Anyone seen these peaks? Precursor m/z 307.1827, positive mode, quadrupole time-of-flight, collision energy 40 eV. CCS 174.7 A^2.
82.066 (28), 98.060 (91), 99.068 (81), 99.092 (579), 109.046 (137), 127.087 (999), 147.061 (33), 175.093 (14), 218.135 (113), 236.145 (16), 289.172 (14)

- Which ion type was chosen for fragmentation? [M+H]+
- What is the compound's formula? C17H23FN2O2
- Functional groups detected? lactam; alcohol; tertiary amine; benzene ring; piperidine; aryl fluoride
- Substance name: 3-{4-[(3-fluorophenyl)methyl]-4-hydroxypiperidin-1-yl}-1-methylpyrrolidin-2-one
- Connectivity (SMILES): CN1CCC(N2CCC(O)(Cc3cccc(F)c3)CC2)C1=O
